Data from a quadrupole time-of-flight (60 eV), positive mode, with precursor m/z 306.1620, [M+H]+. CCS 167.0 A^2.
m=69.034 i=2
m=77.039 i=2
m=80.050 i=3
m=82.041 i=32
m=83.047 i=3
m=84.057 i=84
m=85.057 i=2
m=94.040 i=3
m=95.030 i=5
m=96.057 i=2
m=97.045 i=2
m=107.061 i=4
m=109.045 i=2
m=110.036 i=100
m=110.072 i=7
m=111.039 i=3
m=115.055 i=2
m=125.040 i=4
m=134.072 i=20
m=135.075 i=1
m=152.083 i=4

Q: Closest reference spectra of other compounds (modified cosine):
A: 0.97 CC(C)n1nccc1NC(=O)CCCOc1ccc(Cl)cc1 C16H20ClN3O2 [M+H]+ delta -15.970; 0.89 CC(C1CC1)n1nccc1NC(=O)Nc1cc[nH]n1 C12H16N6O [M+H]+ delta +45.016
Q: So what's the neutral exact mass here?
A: 305.1540
Q: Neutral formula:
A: C16H20FN3O2
Q: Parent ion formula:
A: C16H21FN3O2+
Q: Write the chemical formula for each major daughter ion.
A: 107.061 C6H7N2+, 95.030 C6H4F+
Q: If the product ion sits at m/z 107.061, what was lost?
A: C10H14FNO2
Q: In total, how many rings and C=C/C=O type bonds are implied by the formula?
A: 8
Q: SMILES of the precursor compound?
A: CC(C#N)CNC(=O)C(c1cccc(F)c1)N1CCOCC1
